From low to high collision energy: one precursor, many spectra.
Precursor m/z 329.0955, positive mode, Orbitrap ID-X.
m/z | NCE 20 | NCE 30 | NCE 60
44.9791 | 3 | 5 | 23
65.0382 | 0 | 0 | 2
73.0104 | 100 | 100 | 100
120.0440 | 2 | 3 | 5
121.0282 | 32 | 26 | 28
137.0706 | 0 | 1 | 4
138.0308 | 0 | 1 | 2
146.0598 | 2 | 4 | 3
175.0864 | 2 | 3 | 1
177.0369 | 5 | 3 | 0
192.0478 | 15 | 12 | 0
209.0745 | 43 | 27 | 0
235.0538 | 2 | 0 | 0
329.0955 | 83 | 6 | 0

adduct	[M+H]+
fragments	209.0745 C10H13N2OS+; 192.0478 C10H10NOS+; 121.0282 C7H5O2+; 73.0104 C3H5S+; 44.9791 CHS+
formula	C17H16N2O3S
smiles	O=C(NN=Cc1cccc(OC2CSC2)c1)c1ccccc1O
name	2-hydroxy-N'-[3-(3-thietanyloxy)benzylidene]benzohydrazide
